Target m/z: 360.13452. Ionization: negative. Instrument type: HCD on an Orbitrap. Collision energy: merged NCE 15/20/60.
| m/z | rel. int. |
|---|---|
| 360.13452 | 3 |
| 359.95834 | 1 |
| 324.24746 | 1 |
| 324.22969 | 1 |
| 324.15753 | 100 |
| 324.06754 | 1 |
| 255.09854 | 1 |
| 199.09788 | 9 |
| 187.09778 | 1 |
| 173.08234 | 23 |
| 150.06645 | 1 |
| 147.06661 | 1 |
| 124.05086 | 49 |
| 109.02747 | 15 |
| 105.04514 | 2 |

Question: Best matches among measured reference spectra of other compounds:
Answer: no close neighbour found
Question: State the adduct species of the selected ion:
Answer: [M+Cl]-
Question: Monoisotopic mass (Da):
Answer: 325.1651
Question: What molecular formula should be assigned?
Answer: C16H19N7O
Question: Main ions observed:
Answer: 324.15753 C16H18N7O-, 173.08234 C9H9N4-, 124.05086 C5H6N3O-
Question: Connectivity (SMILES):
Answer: COc1cc(N2CCN(c3ncnc4cc(C)[nH]c34)CC2)ncn1
